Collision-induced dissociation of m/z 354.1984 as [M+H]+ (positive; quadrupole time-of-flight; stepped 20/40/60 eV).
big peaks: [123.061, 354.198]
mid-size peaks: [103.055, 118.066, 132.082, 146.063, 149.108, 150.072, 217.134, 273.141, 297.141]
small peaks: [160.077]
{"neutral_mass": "353.1903", "formula": "C21H24FN3O", "fragments": "297.141 C18H18FN2O+, 273.141 C16H18FN2O+, 217.134 C13H17N2O+, 160.077 C10H10NO+, 150.072 C9H9FN+, 123.061 C8H8F+", "groups": "lactam; secondary amine; benzene ring; pyridine; aryl fluoride", "smiles": "Cc1ccc(F)cc1CNCC1CC(=O)N(C2CC2)C1c1cccnc1", "name": "(4S,5R)-1-cyclopropyl-4-({[(5-fluoro-2-methylphenyl)methyl]amino}methyl)-5-(pyridin-3-yl)pyrrolidin-2-one"}
